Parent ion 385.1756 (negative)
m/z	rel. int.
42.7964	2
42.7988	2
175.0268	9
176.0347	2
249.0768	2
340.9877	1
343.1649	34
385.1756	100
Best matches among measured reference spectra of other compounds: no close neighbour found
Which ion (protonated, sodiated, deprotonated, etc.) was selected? [M-H]-
Formula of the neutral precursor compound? C21H26N2O5
Assign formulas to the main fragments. 343.1649 C19H23N2O4-, 175.0268 C9H5NO3-
Into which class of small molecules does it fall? Organoheterocyclic compounds > Benzoxazines > Benzoxazinones
What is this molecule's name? Olodaterol
Any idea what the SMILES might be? COc1ccc(CC(C)(C)NCC(O)c2cc(O)cc3c2OCC(=O)N3)cc1
MS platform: Orbitrap ID-X
Which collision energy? NCE 20
